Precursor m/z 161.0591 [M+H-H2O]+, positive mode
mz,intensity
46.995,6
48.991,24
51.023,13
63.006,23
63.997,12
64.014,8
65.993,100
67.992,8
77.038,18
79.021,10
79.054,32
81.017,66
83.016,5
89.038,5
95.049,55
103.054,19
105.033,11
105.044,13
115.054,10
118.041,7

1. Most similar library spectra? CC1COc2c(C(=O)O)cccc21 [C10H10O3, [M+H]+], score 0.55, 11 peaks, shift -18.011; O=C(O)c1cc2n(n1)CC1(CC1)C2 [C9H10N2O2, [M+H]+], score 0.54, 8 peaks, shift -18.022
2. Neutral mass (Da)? 178.0630
3. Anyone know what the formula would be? C10H10O3
4. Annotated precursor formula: C10H9O2+
5. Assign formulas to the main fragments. 103.054 C8H7+; 95.049 C6H7O+; 79.054 C6H7+
6. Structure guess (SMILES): CC1Cc2cccc(C(=O)O)c2O1
7. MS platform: Orbitrap ID-X
8. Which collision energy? NCE 60
